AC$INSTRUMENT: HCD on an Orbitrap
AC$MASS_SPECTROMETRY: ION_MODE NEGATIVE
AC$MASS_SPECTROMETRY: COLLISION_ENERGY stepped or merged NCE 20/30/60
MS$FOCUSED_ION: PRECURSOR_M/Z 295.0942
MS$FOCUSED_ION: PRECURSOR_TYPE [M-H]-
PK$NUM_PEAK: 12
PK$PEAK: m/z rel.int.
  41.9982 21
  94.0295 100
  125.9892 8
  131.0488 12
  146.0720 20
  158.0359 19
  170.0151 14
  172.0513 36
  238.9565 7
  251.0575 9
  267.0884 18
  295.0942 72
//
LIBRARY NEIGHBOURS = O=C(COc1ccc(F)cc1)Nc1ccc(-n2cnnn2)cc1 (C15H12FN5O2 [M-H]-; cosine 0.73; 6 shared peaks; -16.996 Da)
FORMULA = C14H12N6O2
PRECURSOR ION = C14H11N6O2-
FRAGMENTS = 94.0295 C5H4NO-, 41.9982 CNO-
DIAGNOSTIC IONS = 41.9982 = cyanate
SMILES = Cc1nnnn1-c1cccc(NC(=O)c2ccc(=O)[nH]c2)c1
